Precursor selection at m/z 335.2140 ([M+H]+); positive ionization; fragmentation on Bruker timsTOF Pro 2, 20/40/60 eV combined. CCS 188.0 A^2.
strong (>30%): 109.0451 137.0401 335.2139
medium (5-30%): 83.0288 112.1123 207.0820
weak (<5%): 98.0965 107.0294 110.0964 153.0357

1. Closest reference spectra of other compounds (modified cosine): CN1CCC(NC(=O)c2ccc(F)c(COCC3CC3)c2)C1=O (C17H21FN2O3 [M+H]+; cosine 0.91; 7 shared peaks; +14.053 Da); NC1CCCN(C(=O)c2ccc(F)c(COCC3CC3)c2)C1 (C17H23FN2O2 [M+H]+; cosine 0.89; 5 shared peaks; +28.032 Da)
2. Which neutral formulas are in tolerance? C16H28F2N2O3 (-0.2 ppm), C18H32ClFO2 (-2.3 ppm), C19H27FN2O2 (+3.2 ppm), C24H27F (-8.8 ppm); 21 CHNOPSFCl formulas within 10 ppm
3. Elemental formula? C19H27FN2O2
4. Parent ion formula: C19H28FN2O2+
5. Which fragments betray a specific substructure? 109.0451 = fluorobenzyl
6. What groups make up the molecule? amide; tertiary amine; benzene ring; piperidine; aryl fluoride
7. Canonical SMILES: CN1CCCC(CNC(=O)c2ccc(F)c(COCC3CC3)c2)C1
